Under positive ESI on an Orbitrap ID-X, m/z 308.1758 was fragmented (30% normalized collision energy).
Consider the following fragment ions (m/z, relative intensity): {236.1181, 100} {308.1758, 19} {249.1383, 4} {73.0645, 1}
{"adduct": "[M+H]+", "formula": "C19H21N3O", "groups": "alcohol; benzene ring; pyrimidine", "smiles": "Cc1ccc2nc(NC(C)(C)CO)nc(-c3ccccc3)c2c1"}
